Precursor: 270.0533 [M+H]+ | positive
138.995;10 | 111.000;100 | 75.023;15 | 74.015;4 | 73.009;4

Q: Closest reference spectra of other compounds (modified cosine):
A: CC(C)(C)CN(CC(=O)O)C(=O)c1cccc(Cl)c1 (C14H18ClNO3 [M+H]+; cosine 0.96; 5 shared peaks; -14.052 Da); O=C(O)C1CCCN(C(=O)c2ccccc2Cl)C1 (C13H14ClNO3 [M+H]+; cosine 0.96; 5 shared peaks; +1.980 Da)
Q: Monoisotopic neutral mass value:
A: 269.0455
Q: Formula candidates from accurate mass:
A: C7H9F2N3O6 (+0.3 ppm), C11H4FN7O (-0.4 ppm), C12H12ClNO4 (+2.0 ppm), C10H8F5NO2 (-5.6 ppm); 35 CHNOPSFCl formulas within 10 ppm
Q: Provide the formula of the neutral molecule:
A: C12H12ClNO4
Q: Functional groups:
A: carboxylic acid; amide; benzene ring; morpholine; aryl chloride
Q: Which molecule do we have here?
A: 4-(3-chlorobenzoyl)morpholine-3-carboxylic acid
Q: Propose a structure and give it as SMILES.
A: O=C(c1cccc(Cl)c1)N1CCOCC1C(=O)O
Q: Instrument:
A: Bruker timsTOF Pro 2
Q: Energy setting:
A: 60 eV
Q: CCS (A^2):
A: 156.8
